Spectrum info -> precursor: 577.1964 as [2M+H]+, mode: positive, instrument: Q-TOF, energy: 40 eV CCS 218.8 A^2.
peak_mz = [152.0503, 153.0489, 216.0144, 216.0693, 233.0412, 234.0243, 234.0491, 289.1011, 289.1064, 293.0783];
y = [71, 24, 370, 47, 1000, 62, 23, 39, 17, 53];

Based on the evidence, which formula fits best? C12H17FN2O3S
Elemental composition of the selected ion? C24H35F2N4O6S2+
What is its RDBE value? 5
Predicted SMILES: CC(=O)Nc1ccc(F)c(S(=O)(=O)NC(C)(C)C)c1
Record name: N-[3-(tert-butylsulfamoyl)-4-fluorophenyl]acetamide
